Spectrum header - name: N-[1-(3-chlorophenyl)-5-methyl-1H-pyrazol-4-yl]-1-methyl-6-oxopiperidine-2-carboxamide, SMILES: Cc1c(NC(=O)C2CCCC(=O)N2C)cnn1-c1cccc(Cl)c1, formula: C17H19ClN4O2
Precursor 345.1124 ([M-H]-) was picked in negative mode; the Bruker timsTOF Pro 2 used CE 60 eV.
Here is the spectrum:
150.0095 14
150.0130 36
163.0042 21
164.0132 27
171.0422 15
177.0184 11
177.0217 31
189.0218 41
191.0024 100
208.1043 12
232.0267 26
CCS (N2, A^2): 188.8
